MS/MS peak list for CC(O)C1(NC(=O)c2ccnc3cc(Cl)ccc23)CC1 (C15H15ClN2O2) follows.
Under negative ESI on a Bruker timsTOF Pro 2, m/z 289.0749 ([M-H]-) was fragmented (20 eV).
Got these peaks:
intense [>30%]: [289.0753, 162.0120, 126.0562]
moderate [5-30%]: [260.0372, 245.0492, 216.0094, 191.0143, 98.0615]
faint [<5%]: [271.0636]
